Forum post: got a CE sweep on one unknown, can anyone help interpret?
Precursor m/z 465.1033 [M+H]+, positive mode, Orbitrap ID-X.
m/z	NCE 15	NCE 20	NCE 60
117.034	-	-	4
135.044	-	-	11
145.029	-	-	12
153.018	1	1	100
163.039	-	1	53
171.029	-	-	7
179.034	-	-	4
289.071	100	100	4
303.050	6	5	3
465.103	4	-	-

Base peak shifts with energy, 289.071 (C15H13O6+) first, then 153.018 (C7H5O4+) at the top of the ramp.
formula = C21H20O12
class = Flavonoid glycosides
smiles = O=C1CC(c2ccc(O)c(O)c2)Oc2cc(OC3OC(C(=O)O)C(O)C(O)C3O)cc(O)c21
name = Eriodictyol 7-O-glucuronide
main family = Asteraceae
